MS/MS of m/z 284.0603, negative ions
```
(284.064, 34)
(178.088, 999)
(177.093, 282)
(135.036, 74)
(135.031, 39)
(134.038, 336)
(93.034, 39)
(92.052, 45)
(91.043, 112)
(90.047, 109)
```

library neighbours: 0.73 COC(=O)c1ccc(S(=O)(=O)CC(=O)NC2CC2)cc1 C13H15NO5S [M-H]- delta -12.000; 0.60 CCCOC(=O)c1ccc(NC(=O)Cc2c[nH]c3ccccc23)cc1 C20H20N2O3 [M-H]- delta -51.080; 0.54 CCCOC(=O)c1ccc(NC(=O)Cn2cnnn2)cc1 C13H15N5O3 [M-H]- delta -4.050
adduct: [M-H]-
neutral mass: 285.0671
formula: C12H15NO5S
fragments: 93.034 C6H5O-
rdbe: 6
smiles: CC(C)OC(=O)c1ccc(S(=O)(=O)CC(N)=O)cc1
instrument: Bruker timsTOF Pro 2
collision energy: stepped 20/40/60 eV
